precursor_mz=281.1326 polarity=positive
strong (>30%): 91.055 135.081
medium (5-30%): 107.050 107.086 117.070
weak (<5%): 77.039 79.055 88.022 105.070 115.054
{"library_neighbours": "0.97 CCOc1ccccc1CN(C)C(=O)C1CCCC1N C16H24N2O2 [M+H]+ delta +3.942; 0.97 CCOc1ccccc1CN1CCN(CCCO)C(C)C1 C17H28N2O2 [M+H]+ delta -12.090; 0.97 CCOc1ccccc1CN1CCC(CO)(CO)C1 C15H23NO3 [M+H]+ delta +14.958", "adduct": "[M+H]+", "neutral_mass": "280.1245", "candidate_formulas": "C7H20N8S2 (+0.3 ppm), C14H20N2O2S (+2.8 ppm), C11H18F6O (-3.1 ppm), C16H18F2O2 (-7.7 ppm); 23 CHNOPSFCl formulas within 10 ppm", "formula": "C14H20N2O2S", "diagnostic_ions": "91.055 = benzyl/tropylium, 77.039 = phenyl", "smiles": "CCOc1ccccc1CN(C)C(=O)C1CSCN1", "name": "N-[(2-ethoxyphenyl)methyl]-N-methyl-1,3-thiazolidine-4-carboxamide", "instrument": "Bruker timsTOF Pro 2", "collision_energy": "40 eV", "ccs": "163.6"}
